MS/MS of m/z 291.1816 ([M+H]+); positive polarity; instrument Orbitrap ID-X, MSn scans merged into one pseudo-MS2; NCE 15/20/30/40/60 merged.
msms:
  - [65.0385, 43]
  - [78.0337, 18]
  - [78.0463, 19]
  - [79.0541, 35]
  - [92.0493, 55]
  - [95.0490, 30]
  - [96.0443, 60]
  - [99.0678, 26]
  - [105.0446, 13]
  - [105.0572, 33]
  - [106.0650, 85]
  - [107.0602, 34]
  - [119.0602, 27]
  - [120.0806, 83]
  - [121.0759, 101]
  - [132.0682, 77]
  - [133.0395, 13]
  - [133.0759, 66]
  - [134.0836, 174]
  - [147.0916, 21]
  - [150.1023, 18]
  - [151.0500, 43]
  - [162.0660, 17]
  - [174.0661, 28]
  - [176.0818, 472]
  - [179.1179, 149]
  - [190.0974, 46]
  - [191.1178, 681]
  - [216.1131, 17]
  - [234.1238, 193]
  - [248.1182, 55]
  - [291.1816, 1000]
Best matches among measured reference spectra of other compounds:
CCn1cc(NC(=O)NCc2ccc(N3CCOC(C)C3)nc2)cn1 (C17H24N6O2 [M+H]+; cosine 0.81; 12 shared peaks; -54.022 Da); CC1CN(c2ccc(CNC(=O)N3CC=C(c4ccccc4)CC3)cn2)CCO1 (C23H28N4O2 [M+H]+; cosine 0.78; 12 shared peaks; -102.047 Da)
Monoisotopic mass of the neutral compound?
290.1743
Deduce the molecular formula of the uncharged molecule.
C15H22N4O2
Which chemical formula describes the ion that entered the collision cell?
C15H23N4O2+
Annotate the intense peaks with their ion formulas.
234.1238 C12H16N3O2+, 191.1178 C11H15N2O+, 176.0818 C9H10N3O+
Deduced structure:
CC1CN(c2ccc(CNC(=O)NC3CC3)cn2)CCO1
